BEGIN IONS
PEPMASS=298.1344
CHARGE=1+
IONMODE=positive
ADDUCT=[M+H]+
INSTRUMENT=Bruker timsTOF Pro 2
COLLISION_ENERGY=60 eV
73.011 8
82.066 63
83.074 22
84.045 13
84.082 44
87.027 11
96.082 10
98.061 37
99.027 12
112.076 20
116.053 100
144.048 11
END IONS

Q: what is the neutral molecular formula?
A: C12H19N5O2S
Q: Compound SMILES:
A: O=C1NCCCCC1Sc1nnnn1C1CCOCC1
